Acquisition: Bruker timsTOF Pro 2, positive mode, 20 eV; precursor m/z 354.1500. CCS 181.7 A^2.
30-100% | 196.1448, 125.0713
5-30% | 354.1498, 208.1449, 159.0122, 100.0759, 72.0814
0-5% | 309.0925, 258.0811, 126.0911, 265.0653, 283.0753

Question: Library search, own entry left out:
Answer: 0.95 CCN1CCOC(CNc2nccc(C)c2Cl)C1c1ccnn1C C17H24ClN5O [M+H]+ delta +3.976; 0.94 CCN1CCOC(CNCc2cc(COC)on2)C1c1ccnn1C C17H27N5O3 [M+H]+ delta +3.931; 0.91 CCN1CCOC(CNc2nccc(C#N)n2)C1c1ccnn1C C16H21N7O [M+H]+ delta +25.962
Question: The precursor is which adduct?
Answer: [M+H]+
Question: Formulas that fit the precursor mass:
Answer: C16H21ClFN5O (+2.4 ppm), C18H21F2NO4 (-3.2 ppm), C16H20F5NO2 (+3.7 ppm), C19H17F2N5 (-7.0 ppm), C18H24FNO3S (-9.5 ppm); 62 CHNOPSFCl formulas within 10 ppm
Question: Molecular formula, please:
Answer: C16H21ClFN5O
Question: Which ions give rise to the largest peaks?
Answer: 208.1449 C11H18N3O+, 196.1448 C10H18N3O+, 125.0713 C6H9N2O+
Question: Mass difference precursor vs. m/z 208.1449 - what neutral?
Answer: C5H4ClFN2
Question: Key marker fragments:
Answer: 100.0759 = methylene-morpholinium
Question: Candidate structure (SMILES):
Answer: CCN1CCOC(CNc2ncc(Cl)cc2F)C1c1ccnn1C
Question: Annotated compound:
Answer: 5-chloro-N-{[(2S,3S)-4-ethyl-3-(1-methyl-1H-pyrazol-5-yl)morpholin-2-yl]methyl}-3-fluoropyridin-2-amine
